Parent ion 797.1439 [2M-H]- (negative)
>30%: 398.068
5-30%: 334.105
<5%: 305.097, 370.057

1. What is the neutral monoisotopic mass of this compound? 399.0752
2. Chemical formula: C18H16F3NO4S
3. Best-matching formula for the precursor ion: C36H31F6N2O8S2-
4. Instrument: Bruker timsTOF Pro 2
5. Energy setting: 40 eV
6. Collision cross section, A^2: 261.3
